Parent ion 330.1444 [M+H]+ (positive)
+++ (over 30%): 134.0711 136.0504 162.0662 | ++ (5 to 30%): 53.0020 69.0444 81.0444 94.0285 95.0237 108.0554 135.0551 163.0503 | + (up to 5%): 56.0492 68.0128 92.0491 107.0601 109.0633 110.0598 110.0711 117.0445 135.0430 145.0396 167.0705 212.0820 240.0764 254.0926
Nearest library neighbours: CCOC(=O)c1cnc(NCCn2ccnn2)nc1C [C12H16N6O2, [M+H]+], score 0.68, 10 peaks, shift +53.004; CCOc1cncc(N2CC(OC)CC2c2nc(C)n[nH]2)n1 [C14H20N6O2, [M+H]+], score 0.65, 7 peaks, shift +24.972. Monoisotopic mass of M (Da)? 329.1376. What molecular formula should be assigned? C17H19N3O4. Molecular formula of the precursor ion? C17H20N3O4+. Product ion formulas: 162.0662 C8H8N3O+, 136.0504 C6H6N3O+, 135.0551 C7H7N2O+, 134.0711 C7H8N3+, 108.0554 C5H6N3+. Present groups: ketone; methoxy; benzene ring; pyrimidine. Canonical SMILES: COc1cc(C2CC(=O)c3cnc(N)nc3C2)cc(OC)c1OC. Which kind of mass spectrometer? Orbitrap ID-X. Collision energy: 60% (normalized).
